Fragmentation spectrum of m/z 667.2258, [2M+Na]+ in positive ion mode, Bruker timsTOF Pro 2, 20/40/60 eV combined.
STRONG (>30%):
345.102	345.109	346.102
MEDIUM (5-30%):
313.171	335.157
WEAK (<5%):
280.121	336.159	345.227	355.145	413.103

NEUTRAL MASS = 322.1178
FORMULA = C16H14N6O2
